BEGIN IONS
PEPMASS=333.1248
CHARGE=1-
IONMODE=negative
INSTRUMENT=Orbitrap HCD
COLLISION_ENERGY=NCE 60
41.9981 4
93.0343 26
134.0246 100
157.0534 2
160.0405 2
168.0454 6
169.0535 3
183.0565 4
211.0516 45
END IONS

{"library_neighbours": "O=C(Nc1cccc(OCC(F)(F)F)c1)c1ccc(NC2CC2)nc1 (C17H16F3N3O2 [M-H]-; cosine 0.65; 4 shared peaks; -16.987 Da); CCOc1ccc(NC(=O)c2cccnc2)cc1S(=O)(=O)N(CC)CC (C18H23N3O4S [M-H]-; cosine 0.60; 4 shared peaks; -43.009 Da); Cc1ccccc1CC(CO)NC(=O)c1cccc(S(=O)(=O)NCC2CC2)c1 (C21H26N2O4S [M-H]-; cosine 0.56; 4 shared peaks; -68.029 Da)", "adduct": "[M-H]-", "neutral_mass": "334.1317", "formula": "C20H18N2O3", "smiles": "O=C(Nc1cccc(OCCOc2ccccc2)c1)c1cccnc1"}
